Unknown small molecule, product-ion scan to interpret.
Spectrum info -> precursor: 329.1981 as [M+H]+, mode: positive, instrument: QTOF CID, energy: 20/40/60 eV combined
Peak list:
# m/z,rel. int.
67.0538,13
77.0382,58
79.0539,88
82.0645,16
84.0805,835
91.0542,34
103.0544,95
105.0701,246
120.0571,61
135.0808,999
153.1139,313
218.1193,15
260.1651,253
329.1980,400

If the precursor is [M+H]+, then M = 329.1981 - 1.0073 = 328.1908 Da.
29 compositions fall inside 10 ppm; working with C18H24N4O2 (+2.7 ppm; RDBE 9).
Fragment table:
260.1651 C16H22NO2+, loss of C2H3N3
153.1139 C7H13N4+, loss of C11H12O2
135.0808 C9H11O+, loss of C9H14N4O
105.0701 C8H9+, loss of C10H16N4O2
103.0544 C8H7+, loss of C10H18N4O2
84.0805 C5H10N+, loss of C13H15N3O2; tetrahydropyridinium (piperidine type)
79.0539 C6H7+, loss of C12H18N4O2
Substructure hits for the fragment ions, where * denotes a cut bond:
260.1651 *C1CCN(C(=O)CC(C)c2ccc(OC)cc2)CC1
153.1139 *N1CCC(n2ccnn2)CC1
135.0808 *C(C)c1ccc(OC)cc1
105.0701 *c1ccc(C(*)C)cc1
Everything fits COc1ccc(C(C)CC(=O)N2CCC(n3ccnn3)CC2)cc1, a C18H24N4O2 molecule.
